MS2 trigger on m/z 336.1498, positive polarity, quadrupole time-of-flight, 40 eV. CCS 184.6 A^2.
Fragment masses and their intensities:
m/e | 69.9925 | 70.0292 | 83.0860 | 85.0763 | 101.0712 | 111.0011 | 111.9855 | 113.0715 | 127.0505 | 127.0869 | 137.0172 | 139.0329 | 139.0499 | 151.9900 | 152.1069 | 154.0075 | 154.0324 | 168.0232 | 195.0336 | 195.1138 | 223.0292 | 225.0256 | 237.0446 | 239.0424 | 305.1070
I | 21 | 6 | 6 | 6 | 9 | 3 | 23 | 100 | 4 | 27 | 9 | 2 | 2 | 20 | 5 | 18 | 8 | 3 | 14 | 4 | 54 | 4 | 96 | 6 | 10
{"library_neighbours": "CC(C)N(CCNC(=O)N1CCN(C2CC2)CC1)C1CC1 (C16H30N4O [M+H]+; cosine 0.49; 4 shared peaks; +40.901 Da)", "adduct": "[M+H]+", "neutral_mass": "335.1416", "formula": "C15H21N5O2S", "fragments": "305.1070 C14H17N4O2S+; 237.0446 C9H9N4O2S+; 223.0292 C8H7N4O2S+; 195.0336 C7H7N4OS+; 154.0075 C5H4N3OS+; 151.9900 C5H2N3OS+; 127.0869 C6H11N2O+; 113.0715 C5H9N2O+", "neutral_losses": "CH5N (methylamine) to 305.1070", "smiles": "s1cnc(-c2nnc(C(=O)N3CCN(C)C(C(C)(C)C)C3)o2)c1"}
